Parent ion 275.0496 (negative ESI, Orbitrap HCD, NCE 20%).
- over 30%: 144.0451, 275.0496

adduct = [M-H]-
formula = C13H12N2O3S
smiles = O=C(NS(=O)(=O)c1cccc2ncccc12)C1CC1
